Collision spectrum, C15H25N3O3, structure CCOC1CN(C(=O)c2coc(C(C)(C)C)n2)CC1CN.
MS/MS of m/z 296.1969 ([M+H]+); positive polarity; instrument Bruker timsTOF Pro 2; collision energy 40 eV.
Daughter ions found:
68.049 4 C4H6N+
80.049 10 C5H6N+
82.065 52 C5H8N+
96.009 36 C4H2NO2+
109.039 3 C5H5N2O+
121.077 4 C7H9N2+
126.092 6 C7H12NO+
149.073 6 C8H9N2O+
152.071 100 C8H10NO2+
165.105 4 C9H13N2O+
193.135 2 C11H17N2O+
205.132 8
205.138 4
221.128 8 C12H17N2O2+
Collision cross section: 176.1
